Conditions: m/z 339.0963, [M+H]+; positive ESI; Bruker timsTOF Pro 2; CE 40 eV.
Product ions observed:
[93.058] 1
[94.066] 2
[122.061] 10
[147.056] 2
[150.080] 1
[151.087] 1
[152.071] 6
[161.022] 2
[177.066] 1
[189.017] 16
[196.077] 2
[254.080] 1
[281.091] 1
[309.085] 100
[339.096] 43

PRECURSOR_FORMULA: C16H14F3N2O3+. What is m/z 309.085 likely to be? C15H12F3N2O2+. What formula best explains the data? C16H13F3N2O3. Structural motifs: amide, benzene ring, pyridine, trifluoromethyl. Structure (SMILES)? O=C(Nc1cnc2c(c1)COCC2)c1cccc(OC(F)(F)F)c1.
